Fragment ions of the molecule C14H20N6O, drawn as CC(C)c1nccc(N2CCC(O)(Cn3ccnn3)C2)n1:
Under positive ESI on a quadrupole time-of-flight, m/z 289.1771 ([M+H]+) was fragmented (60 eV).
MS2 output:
80.0504 8 C5H6N+
81.0457 8 C4H5N2+
94.0655 6
95.0617 18
106.0660 8 C7H8N+
107.0622 27 C6H7N2+
108.0817 8
121.0768 22 C7H9N2+
122.0830 22 C7H10N2+
135.0923 22 C8H11N2+
137.1080 6
148.0874 8 C8H10N3+
150.1036 23 C8H12N3+
160.0877 10 C9H10N3+
161.0951 7
162.1032 8 C9H12N3+
164.1189 13 C9H14N3+
173.1085 6 C11H13N2+
188.1191 77 C11H14N3+
204.1504 100 C12H18N3+
